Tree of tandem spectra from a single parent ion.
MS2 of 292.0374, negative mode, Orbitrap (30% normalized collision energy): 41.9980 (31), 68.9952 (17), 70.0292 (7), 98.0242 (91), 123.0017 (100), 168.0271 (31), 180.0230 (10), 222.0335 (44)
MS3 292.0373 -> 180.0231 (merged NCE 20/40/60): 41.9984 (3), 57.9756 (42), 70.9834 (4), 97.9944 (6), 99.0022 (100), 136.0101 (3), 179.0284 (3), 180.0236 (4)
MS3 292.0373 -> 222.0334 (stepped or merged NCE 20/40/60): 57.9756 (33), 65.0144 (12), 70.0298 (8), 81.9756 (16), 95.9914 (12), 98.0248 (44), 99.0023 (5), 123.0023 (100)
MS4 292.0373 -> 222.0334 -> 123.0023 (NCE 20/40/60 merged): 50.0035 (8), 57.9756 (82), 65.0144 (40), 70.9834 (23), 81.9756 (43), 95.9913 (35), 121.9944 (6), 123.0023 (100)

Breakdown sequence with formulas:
C10H9F3N3O2S- -(C3H3F3O)-> C7H6N3OS-
C10H9F3N3O2S- -(CHF3)-> C9H8N3O2S- -(C4H5NO2)-> C5H3N2S-
Which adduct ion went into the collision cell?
[M-H]-
Write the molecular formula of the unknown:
C10H10F3N3O2S
Structure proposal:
CC(O)(CNC(=O)c1csc2cncn12)C(F)(F)F
